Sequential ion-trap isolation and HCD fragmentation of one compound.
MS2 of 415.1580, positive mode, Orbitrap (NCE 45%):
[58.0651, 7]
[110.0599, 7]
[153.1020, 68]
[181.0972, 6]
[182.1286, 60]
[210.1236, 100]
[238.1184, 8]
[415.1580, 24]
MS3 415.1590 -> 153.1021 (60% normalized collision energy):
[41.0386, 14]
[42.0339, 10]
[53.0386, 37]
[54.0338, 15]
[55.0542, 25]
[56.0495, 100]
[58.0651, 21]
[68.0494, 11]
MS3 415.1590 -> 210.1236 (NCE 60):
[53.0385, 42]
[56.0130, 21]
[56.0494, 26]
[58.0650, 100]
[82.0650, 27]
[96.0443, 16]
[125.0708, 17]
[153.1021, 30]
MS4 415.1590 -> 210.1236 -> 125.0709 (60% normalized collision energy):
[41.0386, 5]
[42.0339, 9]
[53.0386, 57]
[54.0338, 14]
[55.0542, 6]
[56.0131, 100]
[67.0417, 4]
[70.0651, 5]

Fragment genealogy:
C18H22F3N4O4+ -(C10H9F3N2O3)-> C8H13N2O+
C18H22F3N4O4+ -(C8H6F3NO2)-> C10H16N3O2+ -(C4H7NO)-> C6H9N2O+
1. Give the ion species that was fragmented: [M+H]+
2. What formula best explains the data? C18H21F3N4O4
3. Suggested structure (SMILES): CCN1CCC2(CC1)NC(=O)N(CC(=O)Nc1ccc(OC(F)(F)F)cc1)C2=O
